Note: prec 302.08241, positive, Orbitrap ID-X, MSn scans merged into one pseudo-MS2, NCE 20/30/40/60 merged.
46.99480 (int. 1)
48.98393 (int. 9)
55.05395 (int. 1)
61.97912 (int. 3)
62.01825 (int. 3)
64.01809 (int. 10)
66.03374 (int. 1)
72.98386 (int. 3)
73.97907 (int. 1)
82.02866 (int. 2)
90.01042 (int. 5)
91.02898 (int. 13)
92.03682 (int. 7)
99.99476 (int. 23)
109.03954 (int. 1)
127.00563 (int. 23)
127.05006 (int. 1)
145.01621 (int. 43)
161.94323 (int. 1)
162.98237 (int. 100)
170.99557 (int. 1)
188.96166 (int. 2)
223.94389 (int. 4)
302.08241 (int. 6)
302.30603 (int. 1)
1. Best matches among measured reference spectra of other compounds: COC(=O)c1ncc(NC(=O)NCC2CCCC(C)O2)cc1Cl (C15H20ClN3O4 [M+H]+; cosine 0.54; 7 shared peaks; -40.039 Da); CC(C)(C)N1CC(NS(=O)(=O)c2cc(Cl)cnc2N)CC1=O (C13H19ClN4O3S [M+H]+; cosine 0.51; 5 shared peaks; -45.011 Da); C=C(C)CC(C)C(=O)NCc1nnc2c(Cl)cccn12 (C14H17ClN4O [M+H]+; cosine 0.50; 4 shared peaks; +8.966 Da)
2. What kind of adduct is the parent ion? [M+H]+
3. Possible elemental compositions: C9H20NO6PS (+0.8 ppm), C13H17Cl2N3O (+0.9 ppm), C12H17ClN3O2P (+1.5 ppm), C8H16FN3O6S (+2.5 ppm), C11H15F4NO2S (-2.8 ppm); 27 CHNOPSFCl formulas within 5 ppm
4. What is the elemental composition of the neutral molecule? C13H17Cl2N3O
5. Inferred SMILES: O=C(Nc1cc(Cl)nc(Cl)c1)NC1CCCCCC1
